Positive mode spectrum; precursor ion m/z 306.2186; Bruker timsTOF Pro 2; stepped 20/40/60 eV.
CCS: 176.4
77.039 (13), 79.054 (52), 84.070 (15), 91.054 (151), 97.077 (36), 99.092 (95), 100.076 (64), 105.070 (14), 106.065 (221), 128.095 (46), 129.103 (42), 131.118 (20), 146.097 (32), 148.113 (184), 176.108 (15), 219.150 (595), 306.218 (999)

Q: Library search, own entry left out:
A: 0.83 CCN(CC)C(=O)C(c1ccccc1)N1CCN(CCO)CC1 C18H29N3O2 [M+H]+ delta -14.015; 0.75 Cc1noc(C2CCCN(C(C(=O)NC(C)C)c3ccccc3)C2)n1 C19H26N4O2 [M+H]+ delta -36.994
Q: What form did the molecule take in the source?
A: [M+H]+
Q: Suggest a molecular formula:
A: C17H27N3O2
Q: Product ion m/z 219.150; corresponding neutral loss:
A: C4H9NO
Q: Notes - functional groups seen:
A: amide; alcohol; tertiary amine; benzene ring; piperazine
Q: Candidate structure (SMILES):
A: O=C(NC(C)C)C(c1ccccc1)N1CCN(CCO)CC1
Q: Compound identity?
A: 2-[4-(2-hydroxyethyl)piperazin-1-yl]-2-phenyl-N-(propan-2-yl)acetamide
